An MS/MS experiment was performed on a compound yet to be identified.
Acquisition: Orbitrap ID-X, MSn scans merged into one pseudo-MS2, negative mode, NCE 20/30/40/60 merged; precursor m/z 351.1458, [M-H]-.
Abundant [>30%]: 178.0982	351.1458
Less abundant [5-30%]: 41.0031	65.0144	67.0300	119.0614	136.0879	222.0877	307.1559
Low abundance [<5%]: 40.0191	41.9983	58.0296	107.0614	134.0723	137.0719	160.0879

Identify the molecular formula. C19H20N4O3
Proposed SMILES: CC1Cn2nc(C(=O)O)cc2CN1C(=O)CCc1c[nH]c2ccccc12
